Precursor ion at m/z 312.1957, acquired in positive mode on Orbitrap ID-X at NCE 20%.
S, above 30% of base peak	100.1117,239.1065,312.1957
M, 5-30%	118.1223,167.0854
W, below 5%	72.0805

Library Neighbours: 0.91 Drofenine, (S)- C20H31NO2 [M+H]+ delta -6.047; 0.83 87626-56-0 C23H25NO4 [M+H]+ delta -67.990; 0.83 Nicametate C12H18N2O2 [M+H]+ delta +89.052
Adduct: [M+H]+
Candidate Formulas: C20H25NO2 (-0.3 ppm), C12H29N3O4S (+1.8 ppm), C13H25N7S (-2.5 ppm), C15H25F4NO (+3.8 ppm); 12 CHNOPSFCl formulas within 5 ppm
Formula: C20H25NO2
Fragments: 239.1065 C16H15O2+, 167.0854 C13H11+, 118.1223 C6H16NO+, 100.1117 C6H14N+
Class: Benzenoids > Benzene and substituted derivatives > Diphenylmethanes
Name: adiphenine
Smiles: CCN(CC)CCOC(=O)C(c1ccccc1)c1ccccc1
